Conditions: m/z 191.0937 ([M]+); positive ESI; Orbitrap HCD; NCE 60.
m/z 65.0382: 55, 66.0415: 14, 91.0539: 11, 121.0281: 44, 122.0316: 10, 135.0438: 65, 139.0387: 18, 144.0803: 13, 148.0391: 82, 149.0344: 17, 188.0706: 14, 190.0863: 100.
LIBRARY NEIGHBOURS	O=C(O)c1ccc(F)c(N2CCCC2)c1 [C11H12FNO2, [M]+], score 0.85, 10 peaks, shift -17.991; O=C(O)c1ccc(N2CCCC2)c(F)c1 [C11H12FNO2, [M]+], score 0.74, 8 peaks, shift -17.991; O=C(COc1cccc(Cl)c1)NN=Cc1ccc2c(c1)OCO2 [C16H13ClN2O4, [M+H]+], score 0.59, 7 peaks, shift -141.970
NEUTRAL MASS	191.0946
FORMULA	C11H13NO2
GROUPS	carboxylic acid; aniline nitrogen; benzene ring; pyrrolidine
SMILES	N1(c2cccc(C(=O)O)c2)CCCC1
